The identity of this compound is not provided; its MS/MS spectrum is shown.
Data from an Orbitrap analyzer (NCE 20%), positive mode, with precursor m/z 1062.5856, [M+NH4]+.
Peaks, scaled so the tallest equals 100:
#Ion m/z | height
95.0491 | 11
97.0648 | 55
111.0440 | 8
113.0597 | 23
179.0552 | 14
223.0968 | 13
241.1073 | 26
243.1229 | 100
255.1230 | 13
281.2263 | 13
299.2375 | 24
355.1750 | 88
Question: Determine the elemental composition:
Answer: C52H84O21
Question: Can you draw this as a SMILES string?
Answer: C1(C)OC(OC2C(C)OC(OC3CCC4(C)C(=CCC5C4CCC4(C)C(C(C)OC6OC(COC7OC(CO)C(O)C(O)C7O)C(O)C(O)C6O)CCC54O)C3)CC2OC)C(O)C(OC)C1OC(=O)C(C)=CC
Question: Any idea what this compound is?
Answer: Hoodigoside O
